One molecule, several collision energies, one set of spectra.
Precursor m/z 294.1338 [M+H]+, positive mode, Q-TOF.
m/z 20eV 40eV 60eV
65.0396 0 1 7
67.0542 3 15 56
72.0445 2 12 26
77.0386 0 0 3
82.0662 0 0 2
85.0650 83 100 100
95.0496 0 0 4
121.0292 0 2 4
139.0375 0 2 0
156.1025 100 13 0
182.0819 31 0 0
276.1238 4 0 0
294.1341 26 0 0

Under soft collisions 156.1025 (C8H14NO2+) leads; under hard collisions 85.0650 (C5H9O+) leads.
1. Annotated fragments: 182.0819 C9H12NO3+; 156.1025 C8H14NO2+; 85.0650 C5H9O+; 72.0445 C3H6NO+; 67.0542 C5H7+
2. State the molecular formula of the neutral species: C15H19NO5
3. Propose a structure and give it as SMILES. O=C(O)c1ccc(OCCNC(=O)C2CCCCO2)cc1
